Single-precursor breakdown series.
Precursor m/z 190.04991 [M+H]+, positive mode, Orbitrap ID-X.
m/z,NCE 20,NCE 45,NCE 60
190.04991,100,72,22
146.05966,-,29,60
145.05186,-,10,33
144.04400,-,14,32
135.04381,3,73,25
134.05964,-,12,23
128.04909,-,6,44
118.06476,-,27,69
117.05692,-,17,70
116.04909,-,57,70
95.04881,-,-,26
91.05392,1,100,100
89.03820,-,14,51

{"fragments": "146.05966 C9H8NO+, 145.05186 C9H7NO+, 144.04400 C9H6NO+, 128.04909 C9H6N+, 118.06476 C8H8N+, 117.05692 C8H7N+, 116.04909 C8H6N+, 95.04881 C6H7O+", "formula": "C10H7NO3", "smiles": "O=C(O)c1cccc(-c2cnco2)c1", "name": "3-(1,3-oxazol-5-yl)benzoic Acid"}
